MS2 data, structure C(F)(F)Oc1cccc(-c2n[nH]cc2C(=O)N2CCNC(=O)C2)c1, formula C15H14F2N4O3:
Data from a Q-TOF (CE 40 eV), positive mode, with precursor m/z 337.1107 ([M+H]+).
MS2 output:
BIG PEAKS, > 30 %: 187.051 / 237.048
MID-SIZE PEAKS, 5–30 %: 169.040 / 189.047 / 198.067 / 199.051 / 212.083 / 242.093
Collision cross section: 172.3
